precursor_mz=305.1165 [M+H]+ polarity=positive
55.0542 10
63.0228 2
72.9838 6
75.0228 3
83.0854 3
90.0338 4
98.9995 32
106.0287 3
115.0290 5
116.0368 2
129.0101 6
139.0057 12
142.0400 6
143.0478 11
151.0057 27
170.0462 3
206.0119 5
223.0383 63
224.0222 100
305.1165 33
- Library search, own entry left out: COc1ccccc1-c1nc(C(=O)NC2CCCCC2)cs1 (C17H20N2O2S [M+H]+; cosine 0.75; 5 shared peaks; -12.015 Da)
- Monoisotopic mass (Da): 304.1091
- What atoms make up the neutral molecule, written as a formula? C15H17ClN4O
- What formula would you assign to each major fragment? 223.0383 C9H8ClN4O+, 206.0119 C9H5ClN3O+, 143.0478 C8H5N3+, 142.0400 C8H4N3+, 55.0542 C4H7+
- Anyone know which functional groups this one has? amide; benzene ring; aryl chloride
- Canonical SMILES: c1(C(=O)NC2CCCCC2)ncn(-c2ccc(Cl)cc2)n1
- Which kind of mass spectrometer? Orbitrap ID-X, MSn scans merged into one pseudo-MS2
- Collision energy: stepped or merged NCE 20/30/40/60
